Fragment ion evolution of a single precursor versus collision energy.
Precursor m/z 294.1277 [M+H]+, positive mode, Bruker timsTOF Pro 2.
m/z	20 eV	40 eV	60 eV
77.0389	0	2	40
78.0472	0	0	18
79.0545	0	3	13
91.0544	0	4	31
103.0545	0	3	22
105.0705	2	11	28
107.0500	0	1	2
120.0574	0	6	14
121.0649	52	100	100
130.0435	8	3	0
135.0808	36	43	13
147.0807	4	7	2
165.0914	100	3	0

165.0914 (C10H13O2+) dominates at low energy and 121.0649 (C8H9O+) at high energy.
Question: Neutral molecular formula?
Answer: C14H19N3O2S
Question: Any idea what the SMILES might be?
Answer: CCc1nsc(NC(CCO)c2ccc(OC)cc2)n1
